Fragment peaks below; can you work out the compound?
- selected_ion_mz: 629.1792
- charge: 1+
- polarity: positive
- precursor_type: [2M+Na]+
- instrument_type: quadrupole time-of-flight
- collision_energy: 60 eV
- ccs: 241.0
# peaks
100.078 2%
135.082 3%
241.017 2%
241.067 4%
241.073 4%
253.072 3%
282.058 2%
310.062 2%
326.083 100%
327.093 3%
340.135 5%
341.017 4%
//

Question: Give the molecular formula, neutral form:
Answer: C13H18FNO4S
Question: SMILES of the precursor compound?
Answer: COCc1cccc(S(=O)(=O)N2CC(F)CC2CO)c1
